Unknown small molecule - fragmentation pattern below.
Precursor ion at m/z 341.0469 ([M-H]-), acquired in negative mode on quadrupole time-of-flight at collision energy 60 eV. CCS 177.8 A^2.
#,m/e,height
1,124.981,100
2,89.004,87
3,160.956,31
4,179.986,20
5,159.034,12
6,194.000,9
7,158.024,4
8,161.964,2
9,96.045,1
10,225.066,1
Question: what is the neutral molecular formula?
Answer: C15H16Cl2N2O3
Question: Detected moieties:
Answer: amide; phenol; benzene ring; aryl chloride
Question: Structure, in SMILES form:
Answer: Cc1noc(C)c1CC(C)NC(=O)c1c(O)cc(Cl)cc1Cl
